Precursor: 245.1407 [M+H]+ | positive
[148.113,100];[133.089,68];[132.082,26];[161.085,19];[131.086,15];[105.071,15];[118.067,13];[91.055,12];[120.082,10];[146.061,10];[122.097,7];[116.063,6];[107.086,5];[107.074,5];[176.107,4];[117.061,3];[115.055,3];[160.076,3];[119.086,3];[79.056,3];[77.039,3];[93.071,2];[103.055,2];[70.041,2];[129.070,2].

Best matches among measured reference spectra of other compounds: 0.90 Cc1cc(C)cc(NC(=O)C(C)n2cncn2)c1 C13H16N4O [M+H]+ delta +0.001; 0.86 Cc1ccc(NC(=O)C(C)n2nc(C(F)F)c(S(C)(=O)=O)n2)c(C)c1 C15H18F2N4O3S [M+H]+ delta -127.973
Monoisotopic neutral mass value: 244.1324
Which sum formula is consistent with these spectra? C13H16N4O
Proposed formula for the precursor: C13H17N4O+
Compound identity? N-(3,4-dimethylphenyl)-2-(1H-1,2,4-triazol-1-yl)propanamide
Structural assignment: Cc1ccc(NC(=O)C(C)n2cncn2)cc1C
Instrument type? Bruker timsTOF Pro 2
Collision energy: 40 eV
Collision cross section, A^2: 164.7
